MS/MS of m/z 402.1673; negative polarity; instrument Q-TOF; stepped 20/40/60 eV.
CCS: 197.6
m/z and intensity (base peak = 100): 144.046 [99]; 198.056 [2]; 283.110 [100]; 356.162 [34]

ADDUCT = [M+HCOO]-
NEUTRAL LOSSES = CH2O2 (formic acid from the adduct) to 356.162
FORMULA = C19H23N3O4
NAME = 2-{3-hydroxy-1-[2-(1-oxo-1,2-dihydroisoquinolin-2-yl)acetyl]piperidin-3-yl}-N-methylacetamide
SMILES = CNC(=O)CC1(O)CCCN(C(=O)Cn2ccc3ccccc3c2=O)C1
